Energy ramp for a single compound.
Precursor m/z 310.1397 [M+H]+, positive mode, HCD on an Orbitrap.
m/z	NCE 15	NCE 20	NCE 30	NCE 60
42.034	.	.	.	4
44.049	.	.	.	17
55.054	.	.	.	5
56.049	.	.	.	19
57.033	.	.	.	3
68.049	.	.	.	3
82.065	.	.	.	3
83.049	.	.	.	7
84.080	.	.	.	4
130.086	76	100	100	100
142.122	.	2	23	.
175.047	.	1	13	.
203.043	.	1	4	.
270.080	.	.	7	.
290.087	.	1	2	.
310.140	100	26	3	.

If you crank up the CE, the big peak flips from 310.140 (C14H20N3O5+) to 130.086 (C6H12NO2+).
What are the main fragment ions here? 130.086 C6H12NO2+, 56.049 C3H6N+, 44.049 C2H6N+. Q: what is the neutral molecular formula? C14H19N3O5. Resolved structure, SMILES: O=C(CCN1CC(O)CC1CO)Nc1ccccc1[N+](=O)[O-].
